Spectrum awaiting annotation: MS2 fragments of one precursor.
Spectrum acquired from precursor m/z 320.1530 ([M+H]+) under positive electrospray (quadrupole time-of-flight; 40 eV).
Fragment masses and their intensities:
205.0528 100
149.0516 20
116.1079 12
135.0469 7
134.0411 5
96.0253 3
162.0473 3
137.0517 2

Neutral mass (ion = [M+H]+): 320.1530 - 1.0073 = 319.1457 Da.
Of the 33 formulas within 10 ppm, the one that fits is C15H18FN5O2 (+4.0 ppm, RDBE 9).
Observed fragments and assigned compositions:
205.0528 C9H6FN4O+, loss of C6H13NO
116.1079 C6H14NO+, loss of C9H5FN4O
96.0253 C5H3FN+, loss of C10H16N4O2
Give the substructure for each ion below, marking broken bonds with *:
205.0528 *C(=O)Nc1ccn(-c2ncccc2F)n1
116.1079 *N1CCOCC1CC
96.0253 *c1ncccc1F
Our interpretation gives 3-ethyl-N-[1-(3-fluoropyridin-2-yl)-1H-pyrazol-3-yl]morpholine-4-carboxamide (C15H18FN5O2): CCC1COCCN1C(=O)Nc1ccn(-c2ncccc2F)n1
